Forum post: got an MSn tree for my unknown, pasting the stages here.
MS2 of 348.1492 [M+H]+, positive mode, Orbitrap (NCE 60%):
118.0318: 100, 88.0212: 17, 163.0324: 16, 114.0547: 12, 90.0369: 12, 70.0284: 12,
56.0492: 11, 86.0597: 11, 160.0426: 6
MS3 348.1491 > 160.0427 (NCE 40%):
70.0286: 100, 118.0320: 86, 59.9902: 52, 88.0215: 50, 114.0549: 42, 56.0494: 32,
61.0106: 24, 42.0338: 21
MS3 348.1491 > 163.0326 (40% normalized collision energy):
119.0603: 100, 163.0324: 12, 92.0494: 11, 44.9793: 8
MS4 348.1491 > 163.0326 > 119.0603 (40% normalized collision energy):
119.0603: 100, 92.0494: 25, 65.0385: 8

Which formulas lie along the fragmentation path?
C16H22N5O2S+ -(C10H12N4)-> C6H10NO2S+
FORMULA: C16H21N5O2S
SMILES: CC(C)c1ccc(-n2nnnc2SCC(=O)N2CCOCC2)cc1
